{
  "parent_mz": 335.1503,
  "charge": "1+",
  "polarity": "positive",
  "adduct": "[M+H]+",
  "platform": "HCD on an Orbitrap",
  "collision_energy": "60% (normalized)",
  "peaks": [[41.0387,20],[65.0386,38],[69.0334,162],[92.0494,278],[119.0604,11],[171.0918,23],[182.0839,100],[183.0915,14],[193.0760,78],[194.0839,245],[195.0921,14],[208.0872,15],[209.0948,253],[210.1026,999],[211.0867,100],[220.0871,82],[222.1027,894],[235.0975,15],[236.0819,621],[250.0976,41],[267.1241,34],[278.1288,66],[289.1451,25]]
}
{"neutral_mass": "334.1430", "precursor_ion": "C19H19N4O2+", "formula": "C19H18N4O2", "rdbe": "13", "smiles": "O=C(CNC(=O)C1CC1)Nc1ccc(-n2cnc3ccccc32)cc1"}
